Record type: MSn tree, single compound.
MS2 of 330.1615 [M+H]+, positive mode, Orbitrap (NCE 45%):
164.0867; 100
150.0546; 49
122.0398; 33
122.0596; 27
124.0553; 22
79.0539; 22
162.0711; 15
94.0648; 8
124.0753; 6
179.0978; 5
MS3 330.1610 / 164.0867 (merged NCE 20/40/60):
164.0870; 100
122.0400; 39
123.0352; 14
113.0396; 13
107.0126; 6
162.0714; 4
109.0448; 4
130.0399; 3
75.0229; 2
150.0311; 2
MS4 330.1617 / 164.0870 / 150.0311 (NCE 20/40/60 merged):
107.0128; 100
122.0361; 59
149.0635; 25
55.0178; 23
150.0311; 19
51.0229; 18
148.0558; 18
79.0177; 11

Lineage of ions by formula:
C18H21FN3O2+, minus C8H10N2O2 gives C10H11FN+
formula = C18H20FN3O2
smiles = CCc1cc(C(=O)NC2CCN(c3ccccc3F)C2)cc(=O)[nH]1
